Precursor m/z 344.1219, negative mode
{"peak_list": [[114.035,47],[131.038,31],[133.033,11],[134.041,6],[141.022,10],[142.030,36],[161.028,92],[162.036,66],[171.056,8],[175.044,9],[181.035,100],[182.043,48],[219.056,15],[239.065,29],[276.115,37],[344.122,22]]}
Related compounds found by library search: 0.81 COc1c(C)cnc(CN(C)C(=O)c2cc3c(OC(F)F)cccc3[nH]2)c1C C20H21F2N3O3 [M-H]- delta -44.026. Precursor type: [M-H]-. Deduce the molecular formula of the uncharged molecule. C18H17F2N3O2. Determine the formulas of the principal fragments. 276.115 C17H14N3O-; 239.065 C11H9F2N2O2-; 182.043 C9H6F2NO-; 181.035 C9H5F2NO-; 162.036 C9H5FNO-; 161.028 C9H4FNO-; 142.030 C9H4NO-; 114.035 C8H4N-. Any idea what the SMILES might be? CC(c1ccccn1)N(C)C(=O)c1cc2c(OC(F)F)cccc2[nH]1. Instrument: Bruker timsTOF Pro 2. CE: 40 eV. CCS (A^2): 181.7.
